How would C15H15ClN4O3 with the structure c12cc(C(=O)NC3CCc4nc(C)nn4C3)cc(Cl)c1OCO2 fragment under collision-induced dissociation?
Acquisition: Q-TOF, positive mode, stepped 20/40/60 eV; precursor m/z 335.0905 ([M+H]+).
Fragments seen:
78.0341,4[C5H4N+] 97.0644,4 99.0006,18[C5H4Cl+] 110.0723,5[C5H8N3+] 136.0880,38
154.0987,14 154.9904,23[C7H4ClO2+] 182.9853,72[C8H4ClO3+] 335.0915,100[C15H16ClN4O3+]
